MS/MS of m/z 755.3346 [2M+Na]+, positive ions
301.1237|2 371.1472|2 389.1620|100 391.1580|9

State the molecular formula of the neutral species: C17H26N4O3S. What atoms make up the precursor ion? C34H52N8NaO6S2+. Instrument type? Bruker timsTOF Pro 2. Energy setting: 60 eV. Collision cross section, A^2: 267.2.
